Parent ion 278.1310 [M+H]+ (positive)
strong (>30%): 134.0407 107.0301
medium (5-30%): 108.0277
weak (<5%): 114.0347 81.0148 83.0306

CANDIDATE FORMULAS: C13H21ClFNO2 (-2.7 ppm), C14H16FN3O2 (+3.9 ppm), C8H18F3N3O4 (-4.4 ppm), C11H20ClF4N (+6.1 ppm), C7H13F2N9O (+9.4 ppm); 18 CHNOPSFCl formulas within 10 ppm
FORMULA: C14H16FN3O2
PRECURSOR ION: C14H17FN3O2+
SMILES: COC1CC(C(N)=O)N(Cc2ccc(F)c(C#N)c2)C1
NAME: (2S,4S)-1-[(3-cyano-4-fluorophenyl)methyl]-4-methoxypyrrolidine-2-carboxamide
INSTRUMENT: Bruker timsTOF Pro 2
COLLISION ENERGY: 60 eV
CCS: 166.2
